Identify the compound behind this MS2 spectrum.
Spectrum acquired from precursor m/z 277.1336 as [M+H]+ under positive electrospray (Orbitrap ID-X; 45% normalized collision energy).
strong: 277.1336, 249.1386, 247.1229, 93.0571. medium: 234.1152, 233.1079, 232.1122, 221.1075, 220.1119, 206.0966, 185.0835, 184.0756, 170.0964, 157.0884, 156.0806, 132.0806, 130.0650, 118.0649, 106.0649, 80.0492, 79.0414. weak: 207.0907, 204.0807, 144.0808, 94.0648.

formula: C18H16N2O
smiles: O=C1C(=Cc2ccncc2)CCCC1=Cc1ccncc1
name: SC66
